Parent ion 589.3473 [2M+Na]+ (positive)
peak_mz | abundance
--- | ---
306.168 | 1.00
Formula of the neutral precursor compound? C15H25NO4
Which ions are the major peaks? 306.168 C15H25NNaO4+
Ring/double-bond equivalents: 4
Which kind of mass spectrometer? Bruker timsTOF Pro 2
CE: 20/40/60 eV combined
Collision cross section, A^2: 246.7
